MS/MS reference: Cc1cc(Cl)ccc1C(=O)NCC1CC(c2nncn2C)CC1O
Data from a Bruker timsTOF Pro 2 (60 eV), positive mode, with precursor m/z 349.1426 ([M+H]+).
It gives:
tall (30-100%): [125.0156, 153.0110]
medium (5-30%): [89.0391, 99.0002]
short (0-5%): [84.0561, 146.0718, 147.0794, 162.1032]
Ion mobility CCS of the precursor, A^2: 184.6
